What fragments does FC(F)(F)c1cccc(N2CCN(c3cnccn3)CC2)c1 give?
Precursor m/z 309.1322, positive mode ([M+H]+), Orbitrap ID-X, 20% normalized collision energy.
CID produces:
Intense [30-100%]: 309.1319. Moderate [5-30%]: 289.1258 / 122.0709. Faint [0-5%]: 222.0695 / 114.0910.
